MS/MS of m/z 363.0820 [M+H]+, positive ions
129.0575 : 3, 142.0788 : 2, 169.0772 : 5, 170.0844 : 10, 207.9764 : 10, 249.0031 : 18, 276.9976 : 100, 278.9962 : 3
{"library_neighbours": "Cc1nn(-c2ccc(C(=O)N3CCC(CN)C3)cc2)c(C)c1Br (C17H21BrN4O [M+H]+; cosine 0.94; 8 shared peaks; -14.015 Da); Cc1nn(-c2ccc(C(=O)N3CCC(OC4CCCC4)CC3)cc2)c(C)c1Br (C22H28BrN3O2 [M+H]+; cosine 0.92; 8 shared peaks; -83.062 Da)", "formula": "C16H19BrN4O", "fragments": "276.9976 C12H10BrN2O+, 249.0031 C11H10BrN2+, 170.0844 C11H10N2+, 169.0772 C11H9N2+, 129.0575 C9H7N+", "rdbe": "9", "smiles": "Cc1nn(-c2ccc(C(=O)N3CCC(N)C3)cc2)c(C)c1Br", "instrument": "Bruker timsTOF Pro 2", "collision_energy": "40 eV", "ccs": "185.2"}
